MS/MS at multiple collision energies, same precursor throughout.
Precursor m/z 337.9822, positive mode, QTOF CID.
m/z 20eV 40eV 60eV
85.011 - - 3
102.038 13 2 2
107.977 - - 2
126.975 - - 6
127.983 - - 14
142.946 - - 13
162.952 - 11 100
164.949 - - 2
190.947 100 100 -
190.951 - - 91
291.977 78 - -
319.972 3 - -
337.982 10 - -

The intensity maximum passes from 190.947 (C7H2Cl2FO+) at low energy to 162.952 (C6H2Cl2F+) at high energy.
Question: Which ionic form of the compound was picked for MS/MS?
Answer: [M+H]+
Question: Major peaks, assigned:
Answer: 291.977 C11H9Cl2FNOS+, 190.947 C7H2Cl2FO+, 162.952 C6H2Cl2F+, 102.038 C4H8NS+
Question: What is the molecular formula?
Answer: C12H10Cl2FNO3S
Question: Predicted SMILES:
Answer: O=C(NC1(C(=O)O)CCSC1)c1cc(F)c(Cl)cc1Cl
Question: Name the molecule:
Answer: 3-(2,4-dichloro-5-fluorobenzamido)thiolane-3-carboxylic acid
